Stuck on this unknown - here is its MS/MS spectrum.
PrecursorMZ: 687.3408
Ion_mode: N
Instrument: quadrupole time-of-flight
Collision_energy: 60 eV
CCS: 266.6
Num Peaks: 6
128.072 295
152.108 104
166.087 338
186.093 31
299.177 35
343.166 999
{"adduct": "[2M-H]-", "neutral_mass": "344.1736", "precursor_ion": "C38H47N4O8-", "fragments": "343.166 C19H23N2O4-; 166.087 C9H12NO2-; 128.072 C6H10NO2-", "formula": "C19H24N2O4", "rdbe": "9", "groups": "carboxylic acid; amide; lactam; benzene ring; piperidine", "smiles": "Cc1cccc(N2CC(C(=O)N3CCC(C(=O)O)CC3)CC2=O)c1C"}
